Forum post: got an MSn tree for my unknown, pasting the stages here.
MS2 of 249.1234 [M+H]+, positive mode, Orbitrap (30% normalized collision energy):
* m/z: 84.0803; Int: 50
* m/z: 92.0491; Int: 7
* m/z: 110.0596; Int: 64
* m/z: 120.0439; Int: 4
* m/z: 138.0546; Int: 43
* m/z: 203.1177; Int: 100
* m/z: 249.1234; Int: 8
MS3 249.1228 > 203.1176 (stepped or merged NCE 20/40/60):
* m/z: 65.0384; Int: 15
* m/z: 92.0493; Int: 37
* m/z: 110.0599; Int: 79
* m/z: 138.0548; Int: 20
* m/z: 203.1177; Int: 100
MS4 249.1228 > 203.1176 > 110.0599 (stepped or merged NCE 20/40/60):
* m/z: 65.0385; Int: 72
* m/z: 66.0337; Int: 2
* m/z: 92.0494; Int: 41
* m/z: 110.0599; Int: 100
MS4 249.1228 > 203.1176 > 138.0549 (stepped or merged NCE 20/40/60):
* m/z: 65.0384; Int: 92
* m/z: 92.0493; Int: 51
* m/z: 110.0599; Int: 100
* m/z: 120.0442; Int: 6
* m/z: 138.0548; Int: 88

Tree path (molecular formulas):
C13H17N2O3+ -(CH2O2)-> C12H15N2O+ -(C6H7N)-> C6H8NO+
Question: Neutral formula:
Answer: C13H16N2O3
Question: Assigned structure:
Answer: Cc1cccc(C(=O)N2CCCCC2C(=O)O)n1
Question: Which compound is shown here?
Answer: 1-(6-methylpyridine-2-carbonyl)piperidine-2-carboxylic acid
